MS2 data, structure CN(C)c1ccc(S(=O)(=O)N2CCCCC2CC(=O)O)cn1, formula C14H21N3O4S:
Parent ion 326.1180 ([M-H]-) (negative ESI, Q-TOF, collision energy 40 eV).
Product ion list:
Strong (>30%): 185.039 / 200.050 / 282.129
Medium (5-30%): 121.077 / 170.015
Weak (<5%): 121.064 / 134.072 / 153.013 / 198.034 / 226.065
Ion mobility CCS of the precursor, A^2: 176.3
